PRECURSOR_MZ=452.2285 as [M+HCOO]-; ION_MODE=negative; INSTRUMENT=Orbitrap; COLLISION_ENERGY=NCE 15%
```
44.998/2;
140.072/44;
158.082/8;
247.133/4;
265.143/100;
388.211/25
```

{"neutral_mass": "407.2308", "formula": "C22H33NO6", "precursor_ion": "C23H34NO8-", "class": "Organoheterocyclic compounds > Naphthofurans", "name": "Berkedrimane B", "smiles": "CC(=O)NC(C(=O)OC1CCC(C)(C)C2CC=C3C(=O)OCC3(O)C12C)C(C)C", "reported_from": "Penicillium solitum"}
